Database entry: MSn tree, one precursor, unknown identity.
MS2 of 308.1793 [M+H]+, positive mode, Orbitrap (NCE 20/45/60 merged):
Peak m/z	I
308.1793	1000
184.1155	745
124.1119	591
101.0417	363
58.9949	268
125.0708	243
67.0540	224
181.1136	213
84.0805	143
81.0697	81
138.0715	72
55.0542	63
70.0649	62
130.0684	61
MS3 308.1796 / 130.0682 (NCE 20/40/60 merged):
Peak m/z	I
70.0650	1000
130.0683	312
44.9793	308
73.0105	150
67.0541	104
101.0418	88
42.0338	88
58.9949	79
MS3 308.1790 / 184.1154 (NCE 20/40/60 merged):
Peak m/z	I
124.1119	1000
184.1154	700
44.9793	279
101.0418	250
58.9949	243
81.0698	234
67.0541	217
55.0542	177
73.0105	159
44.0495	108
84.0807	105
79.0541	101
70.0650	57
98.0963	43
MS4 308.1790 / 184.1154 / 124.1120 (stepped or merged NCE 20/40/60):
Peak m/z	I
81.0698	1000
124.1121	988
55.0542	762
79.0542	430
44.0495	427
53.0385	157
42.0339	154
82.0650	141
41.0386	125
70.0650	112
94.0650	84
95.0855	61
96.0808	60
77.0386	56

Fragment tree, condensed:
C16H26N3OS+, minus C10H14N2O gives C6H12NS+
C16H26N3OS+, minus C6H8N2O gives C10H18NS+, minus C2H4S gives C8H14N+
1. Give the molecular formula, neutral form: C16H25N3OS
2. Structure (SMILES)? CCc1cnc(OC2CCN(C3CCSCC3)CC2)nc1
